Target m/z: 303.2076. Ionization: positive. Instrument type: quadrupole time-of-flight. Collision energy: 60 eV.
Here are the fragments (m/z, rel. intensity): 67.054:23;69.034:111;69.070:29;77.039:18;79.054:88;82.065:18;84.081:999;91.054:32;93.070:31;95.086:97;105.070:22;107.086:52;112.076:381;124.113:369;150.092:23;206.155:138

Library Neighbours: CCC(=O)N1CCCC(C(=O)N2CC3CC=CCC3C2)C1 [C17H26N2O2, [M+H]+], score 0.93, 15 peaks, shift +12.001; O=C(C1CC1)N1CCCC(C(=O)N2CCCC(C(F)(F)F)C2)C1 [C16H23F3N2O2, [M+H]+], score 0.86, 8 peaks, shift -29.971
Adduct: [M+H]+
Formula: C18H26N2O2
Fragments: 206.155 C13H20NO+; 124.113 C8H14N+; 112.076 C6H10NO+; 84.081 C5H10N+; 69.034 C4H5O+
Smiles: O=C(C1CC1)N1CCCC(C(=O)N2CC3CC=CCC3C2)C1
